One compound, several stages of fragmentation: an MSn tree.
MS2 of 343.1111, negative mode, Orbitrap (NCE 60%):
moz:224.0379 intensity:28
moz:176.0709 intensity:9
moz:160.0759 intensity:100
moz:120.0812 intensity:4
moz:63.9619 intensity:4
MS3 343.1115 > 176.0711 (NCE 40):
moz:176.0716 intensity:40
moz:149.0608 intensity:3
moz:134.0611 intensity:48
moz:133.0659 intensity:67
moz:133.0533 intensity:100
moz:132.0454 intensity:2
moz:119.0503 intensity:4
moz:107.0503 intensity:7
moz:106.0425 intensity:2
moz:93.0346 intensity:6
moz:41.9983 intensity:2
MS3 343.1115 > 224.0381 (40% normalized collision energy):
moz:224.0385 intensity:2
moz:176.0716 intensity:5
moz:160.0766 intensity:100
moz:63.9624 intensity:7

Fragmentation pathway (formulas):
C18H19N2O3S- -(C8H9N)-> C10H10NO3S-
Note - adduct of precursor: [M-H]-
Chemical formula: C18H20N2O3S
Propose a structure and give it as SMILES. Cc1cccc(C)c1NS(=O)(=O)c1ccc(C2CNC(=O)C2)cc1
